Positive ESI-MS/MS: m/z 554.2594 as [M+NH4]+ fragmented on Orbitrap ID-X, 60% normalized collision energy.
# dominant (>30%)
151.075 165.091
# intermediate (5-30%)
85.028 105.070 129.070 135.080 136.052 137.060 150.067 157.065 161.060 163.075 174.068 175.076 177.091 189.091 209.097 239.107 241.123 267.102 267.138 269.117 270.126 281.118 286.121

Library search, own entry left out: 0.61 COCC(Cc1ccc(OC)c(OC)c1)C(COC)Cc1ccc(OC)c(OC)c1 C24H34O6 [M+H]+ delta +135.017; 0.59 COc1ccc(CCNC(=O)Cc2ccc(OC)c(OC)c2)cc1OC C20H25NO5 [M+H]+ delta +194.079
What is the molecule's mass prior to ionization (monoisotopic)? 536.2258
Formula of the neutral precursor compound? C27H36O11
Identify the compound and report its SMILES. COc1ccc(C2Oc3c(OC)cc(CCCO)cc3C2COC2OC(CO)C(O)C(O)C2O)cc1OC
